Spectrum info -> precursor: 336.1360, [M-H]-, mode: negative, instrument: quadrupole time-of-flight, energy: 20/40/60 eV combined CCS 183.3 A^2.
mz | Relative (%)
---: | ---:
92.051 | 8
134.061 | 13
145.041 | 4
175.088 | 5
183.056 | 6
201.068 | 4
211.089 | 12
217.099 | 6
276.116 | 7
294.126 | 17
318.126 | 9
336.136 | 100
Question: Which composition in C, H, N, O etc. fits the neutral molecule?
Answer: C19H19N3O3
Question: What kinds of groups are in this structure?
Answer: amide; benzene ring
Question: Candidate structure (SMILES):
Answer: CC(=O)Nc1cccc(C(=O)Nc2ccccc2C(=O)NC2CC2)c1
